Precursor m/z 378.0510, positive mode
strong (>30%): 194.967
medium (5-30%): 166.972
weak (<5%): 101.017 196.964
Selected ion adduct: [M+H]+
Monoisotopic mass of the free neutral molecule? 377.0423
Chemical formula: C17H16ClN3OS2
Structure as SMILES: O=C(c1sc2ccccc2c1Cl)N1CCC(Nc2nccs2)CC1
Compound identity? 1-(3-chloro-1-benzothiophene-2-carbonyl)-N-(1,3-thiazol-2-yl)piperidin-4-amine
Instrument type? Bruker timsTOF Pro 2
Collision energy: 40 eV
CCS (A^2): 182.2
